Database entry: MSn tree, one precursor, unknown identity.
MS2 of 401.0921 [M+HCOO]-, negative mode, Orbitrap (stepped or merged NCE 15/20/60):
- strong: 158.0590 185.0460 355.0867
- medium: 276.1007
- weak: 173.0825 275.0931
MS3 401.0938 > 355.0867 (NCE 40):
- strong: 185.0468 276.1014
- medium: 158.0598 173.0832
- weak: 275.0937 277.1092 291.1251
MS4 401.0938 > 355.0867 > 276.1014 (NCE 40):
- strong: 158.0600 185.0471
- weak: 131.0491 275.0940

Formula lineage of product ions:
C18H17N4O5S- -(CH2O2)-> C17H15N4O3S- -(CH3O2S)-> C16H12N4O-
1. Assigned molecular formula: C17H16N4O3S
2. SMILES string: CS(=O)(=O)Cc1ccc(C(=O)Nc2cccc(-c3ncn[nH]3)c2)cc1
